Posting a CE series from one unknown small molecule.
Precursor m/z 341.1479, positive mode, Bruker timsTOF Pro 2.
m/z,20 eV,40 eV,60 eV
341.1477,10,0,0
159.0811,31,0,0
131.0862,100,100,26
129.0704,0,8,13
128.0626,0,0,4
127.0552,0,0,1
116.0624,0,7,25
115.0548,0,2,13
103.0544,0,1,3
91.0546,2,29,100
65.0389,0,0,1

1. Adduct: [M+H]+
2. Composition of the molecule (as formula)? C17H19F3N2O2
3. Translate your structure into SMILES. N1(C(=O)C2(c3ccccc3C)CC2)CC(C(N)=O)C(C(F)(F)F)C1
4. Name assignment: (3S,4S)-1-[1-(2-methylphenyl)cyclopropanecarbonyl]-4-(trifluoromethyl)pyrrolidine-3-carboxamide
